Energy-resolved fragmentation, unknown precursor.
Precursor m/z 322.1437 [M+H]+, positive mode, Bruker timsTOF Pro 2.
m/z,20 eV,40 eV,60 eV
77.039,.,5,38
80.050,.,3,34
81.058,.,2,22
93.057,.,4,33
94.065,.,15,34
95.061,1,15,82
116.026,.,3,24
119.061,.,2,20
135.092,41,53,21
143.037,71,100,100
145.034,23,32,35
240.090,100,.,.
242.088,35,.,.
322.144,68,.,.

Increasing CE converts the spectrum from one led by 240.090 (C11H15ClN3O+) to one led by 143.037 (C6H8ClN2+).
Fragments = 240.090 C11H15ClN3O+; 143.037 C6H8ClN2+; 135.092 C8H11N2+; 119.061 C7H7N2+; 95.061 C5H7N2+; 94.065 C6H8N+; 93.057 C6H7N+; 81.058 C5H7N+
Formula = C15H20ClN5O
Name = 2-(4-chloro-3,5-dimethyl-1H-pyrazol-1-yl)-1-[2-(1-methyl-1H-pyrazol-4-yl)pyrrolidin-1-yl]ethan-1-one
Smiles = C1(c2cnn(C)c2)CCCN1C(=O)Cn1nc(C)c(Cl)c1C
